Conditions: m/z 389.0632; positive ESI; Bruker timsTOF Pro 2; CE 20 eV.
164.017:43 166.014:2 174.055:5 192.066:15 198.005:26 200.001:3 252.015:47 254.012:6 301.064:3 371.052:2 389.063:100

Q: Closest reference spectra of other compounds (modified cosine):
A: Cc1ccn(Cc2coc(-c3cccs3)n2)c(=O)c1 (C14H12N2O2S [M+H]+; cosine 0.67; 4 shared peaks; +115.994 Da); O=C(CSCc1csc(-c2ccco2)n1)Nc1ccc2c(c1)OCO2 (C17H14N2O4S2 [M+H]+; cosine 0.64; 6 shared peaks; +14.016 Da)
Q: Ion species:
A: [M+H]+
Q: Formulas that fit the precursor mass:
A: C12H21ClF4O3S2 (+0.6 ppm), C18H16N2O4S2 (+2.0 ppm), C18H17ClN4S2 (-6.2 ppm), C23H16O2S2 (-8.4 ppm); 224 CHNOPSFCl formulas within 10 ppm
Q: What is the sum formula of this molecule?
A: C18H16N2O4S2
Q: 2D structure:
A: O=C(CCSCc1csc(-c2ccco2)n1)Nc1ccc2c(c1)OCO2
